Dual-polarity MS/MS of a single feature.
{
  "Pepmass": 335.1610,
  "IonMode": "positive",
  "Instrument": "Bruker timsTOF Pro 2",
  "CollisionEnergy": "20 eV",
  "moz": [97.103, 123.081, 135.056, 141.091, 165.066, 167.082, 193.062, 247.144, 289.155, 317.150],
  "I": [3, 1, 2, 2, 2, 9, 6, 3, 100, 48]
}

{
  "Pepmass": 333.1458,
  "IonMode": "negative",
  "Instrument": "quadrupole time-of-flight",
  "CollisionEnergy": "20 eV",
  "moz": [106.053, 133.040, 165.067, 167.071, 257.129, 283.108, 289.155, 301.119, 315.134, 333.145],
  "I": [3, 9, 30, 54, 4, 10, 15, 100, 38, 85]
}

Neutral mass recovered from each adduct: 334.1537 from 335.1610 as [M+H]+; 334.1531 from 333.1458 as [M-H]-.
Anyone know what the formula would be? C17H22N2O5. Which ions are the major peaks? from the [M+H]+ precursor, 317.150 C17H21N2O4+, 289.155 C16H21N2O3+, 247.144 C14H19N2O2+, 193.062 C9H9N2O3+, 167.082 C8H11N2O2+. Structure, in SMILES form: O=C(Nc1ccc(NC(=O)CC2(C(=O)O)CCCCC2)cc1)OC.
